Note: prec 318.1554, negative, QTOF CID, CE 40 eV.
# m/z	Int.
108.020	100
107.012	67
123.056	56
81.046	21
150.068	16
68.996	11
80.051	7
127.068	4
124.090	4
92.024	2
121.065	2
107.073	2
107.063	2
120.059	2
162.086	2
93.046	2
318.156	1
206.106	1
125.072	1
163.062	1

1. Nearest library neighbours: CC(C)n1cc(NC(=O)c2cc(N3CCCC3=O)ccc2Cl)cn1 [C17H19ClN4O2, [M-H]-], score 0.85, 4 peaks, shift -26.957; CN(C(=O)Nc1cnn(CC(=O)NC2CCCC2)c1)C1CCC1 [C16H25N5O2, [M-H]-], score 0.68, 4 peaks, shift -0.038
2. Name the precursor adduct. [M-H]-
3. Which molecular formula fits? C13H20F3N5O
4. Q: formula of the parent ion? C13H19F3N5O-
5. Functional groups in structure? tertiary amine, urea, piperazine, pyrazole, trifluoromethyl
6. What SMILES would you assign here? CCCn1cc(NC(=O)N2CCN(CC(F)(F)F)CC2)cn1
7. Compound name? N-(1-propyl-1H-pyrazol-4-yl)-4-(2,2,2-trifluoroethyl)piperazine-1-carboxamide
